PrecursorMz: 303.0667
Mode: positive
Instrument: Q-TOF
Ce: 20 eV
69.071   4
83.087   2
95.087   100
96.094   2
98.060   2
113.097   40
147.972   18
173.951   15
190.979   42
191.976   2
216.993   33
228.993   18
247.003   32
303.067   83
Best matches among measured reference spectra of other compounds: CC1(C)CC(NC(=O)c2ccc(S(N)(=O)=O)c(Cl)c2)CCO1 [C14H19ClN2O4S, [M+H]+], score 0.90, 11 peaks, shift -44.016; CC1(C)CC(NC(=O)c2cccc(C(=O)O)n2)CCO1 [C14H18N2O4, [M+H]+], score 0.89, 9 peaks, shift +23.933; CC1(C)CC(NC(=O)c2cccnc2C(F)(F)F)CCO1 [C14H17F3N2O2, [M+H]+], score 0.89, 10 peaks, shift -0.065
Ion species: [M+H]+
What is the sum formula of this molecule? C13H16Cl2N2O2
Assigned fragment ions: 190.979 C6H5Cl2N2O+, 113.097 C7H13O+, 95.087 C7H11+
SMILES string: CC1(C)CC(NC(=O)c2c(Cl)cncc2Cl)CCO1
